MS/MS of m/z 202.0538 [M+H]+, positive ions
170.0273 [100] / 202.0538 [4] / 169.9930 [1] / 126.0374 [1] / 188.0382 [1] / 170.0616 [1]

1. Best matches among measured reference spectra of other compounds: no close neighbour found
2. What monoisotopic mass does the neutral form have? 201.0460
3. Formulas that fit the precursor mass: C6H5F2N5O (+1.5 ppm), C8H9ClFN3 (-1.9 ppm), C8H11NO3S (+2.8 ppm), C5H12FNO4S (-2.9 ppm), C6H13F2NS2 (+3.9 ppm)
4. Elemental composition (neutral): C8H11NO3S
5. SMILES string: COC(C)c1nc(C)c(C(=O)O)s1
6. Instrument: Orbitrap ID-X
7. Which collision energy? NCE 15%
